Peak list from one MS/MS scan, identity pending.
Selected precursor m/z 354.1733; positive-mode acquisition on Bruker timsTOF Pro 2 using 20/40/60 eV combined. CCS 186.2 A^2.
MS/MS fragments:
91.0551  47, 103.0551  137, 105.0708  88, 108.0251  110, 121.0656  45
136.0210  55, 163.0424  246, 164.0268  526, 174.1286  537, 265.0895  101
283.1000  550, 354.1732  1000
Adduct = [M+H]+
Formula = C19H20FN5O
Groups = amide; tertiary amine; benzene ring; pyrrolidine; aryl fluoride
Smiles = c12nn[nH]c1cc(F)cc2C(=O)NC(CN1CCCC1)c1ccccc1
